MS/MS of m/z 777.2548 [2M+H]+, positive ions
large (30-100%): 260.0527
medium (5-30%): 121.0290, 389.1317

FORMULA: C20H18F2N2O4
FRAGMENTS: 121.0290 C7H5O2+
GROUPS: carboxylic acid; amide; benzene ring; piperidine; aryl fluoride
NAME: 1-[4-(2,5-difluorobenzamido)benzoyl]piperidine-4-carboxylic acid
SMILES: Fc1ccc(F)c(C(=O)Nc2ccc(C(=O)N3CCC(C(=O)O)CC3)cc2)c1
INSTRUMENT: Bruker timsTOF Pro 2
COLLISION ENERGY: 60 eV
CCS: 273.1
